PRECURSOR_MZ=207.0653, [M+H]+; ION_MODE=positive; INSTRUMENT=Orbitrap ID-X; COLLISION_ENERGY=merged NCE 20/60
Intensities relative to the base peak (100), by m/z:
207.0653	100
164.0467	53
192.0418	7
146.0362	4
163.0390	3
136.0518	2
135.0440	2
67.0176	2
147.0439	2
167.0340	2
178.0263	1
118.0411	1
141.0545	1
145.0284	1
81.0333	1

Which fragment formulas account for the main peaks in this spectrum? 192.0418 C10H8O4+, 164.0467 C9H8O3+, 146.0362 C9H6O2+. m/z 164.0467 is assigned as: C9H8O3+. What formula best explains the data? C11H10O4. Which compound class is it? Organoheterocyclic compounds / Benzopyrans. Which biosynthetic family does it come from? Polyketides > Chromanes. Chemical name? Eugenin. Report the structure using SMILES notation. COc1cc(O)c2c(=O)cc(C)oc2c1.
